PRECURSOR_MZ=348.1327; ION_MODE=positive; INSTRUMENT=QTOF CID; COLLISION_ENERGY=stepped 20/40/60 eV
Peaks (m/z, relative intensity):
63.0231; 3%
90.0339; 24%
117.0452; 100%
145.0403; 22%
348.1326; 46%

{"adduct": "[M+H]+", "neutral_mass": "347.1245", "formula": "C18H16F3N3O", "fragments": "145.0403 C8H5N2O+, 117.0452 C7H5N2+, 90.0339 C6H4N+", "rdbe": "11", "groups": "amide, nitrile, benzene ring, pyridine, trifluoromethyl", "smiles": "Cc1cccc(N(CC(F)(F)F)C(=O)c2ccc(C#N)c(C)n2)c1C"}
